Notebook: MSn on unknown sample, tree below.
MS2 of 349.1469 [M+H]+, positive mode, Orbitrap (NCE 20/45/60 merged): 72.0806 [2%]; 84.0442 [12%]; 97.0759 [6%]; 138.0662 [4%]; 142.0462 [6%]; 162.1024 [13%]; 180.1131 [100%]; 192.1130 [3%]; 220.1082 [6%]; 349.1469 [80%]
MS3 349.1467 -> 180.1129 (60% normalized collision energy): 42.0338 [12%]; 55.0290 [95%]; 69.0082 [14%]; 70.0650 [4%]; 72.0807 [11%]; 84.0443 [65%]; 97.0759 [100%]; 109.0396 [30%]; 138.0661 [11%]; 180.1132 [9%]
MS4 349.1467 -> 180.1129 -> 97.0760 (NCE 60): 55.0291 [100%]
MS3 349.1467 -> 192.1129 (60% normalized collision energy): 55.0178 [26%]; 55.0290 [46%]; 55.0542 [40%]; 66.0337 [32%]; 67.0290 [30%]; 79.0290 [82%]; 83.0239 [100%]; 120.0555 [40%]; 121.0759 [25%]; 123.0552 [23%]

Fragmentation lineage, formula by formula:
C17H19F2N4O2+ -(C8H5F2NO)-> C9H14N3O+ -(C4H5NO)-> C5H9N2+
C17H19F2N4O2+ -(C7H5F2NO)-> C10H14N3O+
{"formula": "C17H18F2N4O2", "smiles": "Cc1cc(OCC(=O)Nc2ccc(F)cc2F)nc(N2CCCC2)n1"}
